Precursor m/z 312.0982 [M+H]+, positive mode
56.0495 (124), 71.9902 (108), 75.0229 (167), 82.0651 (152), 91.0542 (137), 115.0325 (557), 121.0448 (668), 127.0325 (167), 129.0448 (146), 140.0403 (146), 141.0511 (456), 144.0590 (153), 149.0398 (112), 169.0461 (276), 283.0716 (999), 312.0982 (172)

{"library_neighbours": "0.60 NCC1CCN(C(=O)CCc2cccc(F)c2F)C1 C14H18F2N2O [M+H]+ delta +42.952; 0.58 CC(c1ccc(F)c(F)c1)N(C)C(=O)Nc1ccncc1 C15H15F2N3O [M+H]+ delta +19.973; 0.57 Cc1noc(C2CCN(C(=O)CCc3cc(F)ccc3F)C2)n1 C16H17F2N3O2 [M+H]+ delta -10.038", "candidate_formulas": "C14H15F2N3OS (+1.7 ppm), C11H14ClN7O2 (+3.8 ppm), C19H12F3N (-4.1 ppm); 24 CHNOPSFCl formulas within 5 ppm", "formula": "C14H15F2N3OS", "fragments": "283.0716 C13H13F2N2OS+; 169.0461 C9H7F2O+; 144.0590 C5H10N3S+; 141.0511 C8H7F2+; 127.0325 C5H7N2S+; 121.0448 C8H6F+; 115.0325 C4H7N2S+; 75.0229 C6H3+", "smiles": "NCCc1c[nH]c(=S)n1C1COc2c(F)cc(F)cc2C1", "name": "Etamicastat", "instrument": "Orbitrap ID-X, MSn scans merged into one pseudo-MS2", "collision_energy": "merged NCE 20/30/40/60"}
